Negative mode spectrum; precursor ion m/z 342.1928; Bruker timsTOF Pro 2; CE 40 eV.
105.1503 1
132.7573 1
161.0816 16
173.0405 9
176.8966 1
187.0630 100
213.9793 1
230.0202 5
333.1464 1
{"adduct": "[M-H]-", "candidate_formulas": "C17H29NO6 (+1.7 ppm), C18H25N5O2 (-2.2 ppm), C13H31ClFN5S (+8.2 ppm), C10H30ClN9S (-9.5 ppm); 28 CHNOPSFCl formulas within 10 ppm", "formula": "C18H25N5O2", "rdbe": "9", "smiles": "Cc1nn(C)c2ncc(NC(=O)N3CCC(OC4CCC4)CC3)cc12"}
